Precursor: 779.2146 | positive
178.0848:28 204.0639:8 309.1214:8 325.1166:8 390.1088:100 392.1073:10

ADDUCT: [2M+H]+
FORMULA: C16H18F3N3O3S
PRECURSOR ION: C32H37F6N6O6S2+
FRAGMENTS: 178.0848 C8H11F3N+
SMILES: Cc1cc(C(=O)NCc2ccc(S(N)(=O)=O)cc2)c(C)n1CC(F)(F)F
NAME: 2,5-dimethyl-N-[(4-sulfamoylphenyl)methyl]-1-(2,2,2-trifluoroethyl)-1H-pyrrole-3-carboxamide
INSTRUMENT: Bruker timsTOF Pro 2
COLLISION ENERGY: 20/40/60 eV combined
CCS: 249.4
